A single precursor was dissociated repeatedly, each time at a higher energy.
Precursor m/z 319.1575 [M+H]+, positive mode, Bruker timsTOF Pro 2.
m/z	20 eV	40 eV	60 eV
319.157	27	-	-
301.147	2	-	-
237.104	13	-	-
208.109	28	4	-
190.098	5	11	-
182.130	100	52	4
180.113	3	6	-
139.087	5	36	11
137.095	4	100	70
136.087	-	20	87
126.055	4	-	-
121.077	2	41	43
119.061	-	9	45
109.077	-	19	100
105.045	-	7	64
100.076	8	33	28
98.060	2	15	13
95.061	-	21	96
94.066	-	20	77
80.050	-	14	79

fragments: 237.104 C12H14FN2O2+, 208.109 C10H14N3O2+, 139.087 C7H11N2O+, 136.087 C7H10N3+, 119.061 C7H7N2+, 100.076 C5H10NO+, 98.060 C5H8NO+, 95.061 C5H7N2+
formula: C16H19FN4O2
smiles: Cn1cc(C2(C)CN(C(=O)Nc3ccccc3F)CCO2)cn1
name: N-(2-fluorophenyl)-2-methyl-2-(1-methyl-1H-pyrazol-4-yl)morpholine-4-carboxamide
